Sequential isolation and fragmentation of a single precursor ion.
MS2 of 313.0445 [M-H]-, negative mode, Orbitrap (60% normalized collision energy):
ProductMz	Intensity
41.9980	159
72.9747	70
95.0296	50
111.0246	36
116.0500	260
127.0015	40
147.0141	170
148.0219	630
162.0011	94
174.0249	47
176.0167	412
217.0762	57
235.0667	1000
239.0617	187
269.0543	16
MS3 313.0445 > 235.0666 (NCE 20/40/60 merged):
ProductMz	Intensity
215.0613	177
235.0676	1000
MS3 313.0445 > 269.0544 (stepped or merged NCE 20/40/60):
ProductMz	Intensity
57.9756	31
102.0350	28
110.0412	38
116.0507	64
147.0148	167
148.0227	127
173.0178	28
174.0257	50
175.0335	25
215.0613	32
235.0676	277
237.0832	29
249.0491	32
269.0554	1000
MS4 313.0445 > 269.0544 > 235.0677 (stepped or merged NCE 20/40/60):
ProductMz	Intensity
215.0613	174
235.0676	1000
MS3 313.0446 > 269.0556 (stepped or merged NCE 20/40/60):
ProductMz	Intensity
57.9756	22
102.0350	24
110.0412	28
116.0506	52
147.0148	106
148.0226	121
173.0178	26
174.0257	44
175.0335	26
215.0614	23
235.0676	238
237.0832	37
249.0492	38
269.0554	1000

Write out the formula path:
C16H10FN2O2S- -(CH2O2S)-> C15H8FN2-
C16H10FN2O2S- -(CO2)-> C15H10FN2S- -(H2S)-> C15H8FN2-
1. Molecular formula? C16H11FN2O2S
2. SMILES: O=C1CSC2(C(=O)Nc3ccccc32)N1c1cccc(F)c1
3. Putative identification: 3'-(3-fluorophenyl)-1,3-dihydrospiro(2H-indole-3,2'-[1,3]thiazolidine)-2,4'-dione
